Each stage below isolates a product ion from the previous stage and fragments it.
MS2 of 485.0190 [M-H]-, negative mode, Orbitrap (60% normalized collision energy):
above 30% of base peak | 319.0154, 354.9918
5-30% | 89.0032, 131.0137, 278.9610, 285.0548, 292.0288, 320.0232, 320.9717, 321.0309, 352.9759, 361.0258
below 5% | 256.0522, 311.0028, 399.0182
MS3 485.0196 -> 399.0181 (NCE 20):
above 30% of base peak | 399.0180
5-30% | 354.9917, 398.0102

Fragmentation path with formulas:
C24H15Cl2O7- -(C3H2O3)-> C21H13Cl2O4-
Formula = C24H16Cl2O7
Class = Benzopyrans / 1-benzopyrans
Smiles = CC(=O)Oc1cc2c(cc1Cl)C(c1ccccc1C(=O)O)c1cc(Cl)c(OC(C)=O)cc1O2
